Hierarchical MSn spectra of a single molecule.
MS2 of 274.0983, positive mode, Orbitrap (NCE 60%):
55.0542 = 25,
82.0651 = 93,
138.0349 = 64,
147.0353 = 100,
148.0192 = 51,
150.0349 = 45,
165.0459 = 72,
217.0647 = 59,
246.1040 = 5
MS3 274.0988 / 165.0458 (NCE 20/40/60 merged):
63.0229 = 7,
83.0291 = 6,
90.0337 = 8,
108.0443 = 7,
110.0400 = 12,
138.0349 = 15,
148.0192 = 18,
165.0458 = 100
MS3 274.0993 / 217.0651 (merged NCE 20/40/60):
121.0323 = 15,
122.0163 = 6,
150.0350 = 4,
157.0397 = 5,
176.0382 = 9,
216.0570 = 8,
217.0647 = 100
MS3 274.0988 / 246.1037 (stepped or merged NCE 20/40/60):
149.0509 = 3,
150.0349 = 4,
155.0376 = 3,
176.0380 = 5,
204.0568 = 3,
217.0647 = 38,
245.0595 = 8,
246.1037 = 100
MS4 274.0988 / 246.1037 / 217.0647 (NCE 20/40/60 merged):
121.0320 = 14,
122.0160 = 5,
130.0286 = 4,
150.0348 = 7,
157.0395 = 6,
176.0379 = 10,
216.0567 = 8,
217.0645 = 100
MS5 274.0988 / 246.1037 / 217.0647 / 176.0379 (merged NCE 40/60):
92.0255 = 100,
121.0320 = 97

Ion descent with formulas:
C14H13FN3O2+, minus C6H7NO gives C8H6FN2O+
C14H13FN3O2+, minus CO gives C13H13FN3O+, minus C2H5 gives C11H8FN3O+, minus C2H3N gives C9H5FN2O+
{"adduct": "[M+H]+", "formula": "C14H12FN3O2", "smiles": "CCCc1nc(-c2nc3cccc(F)c3c(=O)[nH]2)co1"}
